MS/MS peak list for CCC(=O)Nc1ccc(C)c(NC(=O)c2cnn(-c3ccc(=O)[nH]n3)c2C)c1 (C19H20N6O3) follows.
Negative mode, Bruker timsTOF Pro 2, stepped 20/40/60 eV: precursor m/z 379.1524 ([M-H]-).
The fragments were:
110.0357 / 0.15; 133.0521 / 0.02 [C6H5N4-]; 145.0410 / 0.02 [C8H5N2O-]; 173.0329 / 0.04; 175.0629 / 0.18 [C8H7N4O-]; 201.0376 / 0.02; 202.0475 / 0.02; 379.1519 / 1.00 [C19H19N6O3-]
CCS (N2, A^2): 197.8
